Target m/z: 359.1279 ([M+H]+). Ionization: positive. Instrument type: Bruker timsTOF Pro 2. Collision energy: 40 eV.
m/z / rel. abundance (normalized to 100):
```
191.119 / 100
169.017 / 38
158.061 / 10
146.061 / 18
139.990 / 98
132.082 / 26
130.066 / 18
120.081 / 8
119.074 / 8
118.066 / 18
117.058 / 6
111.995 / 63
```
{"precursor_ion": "C18H20ClN4O2+", "formula": "C18H19ClN4O2", "groups": "amide; lactam; pyridine; aryl chloride", "smiles": "c1ccncc1C1C(CNC(=O)c2ccc(Cl)cn2)CC(=O)N1CC"}
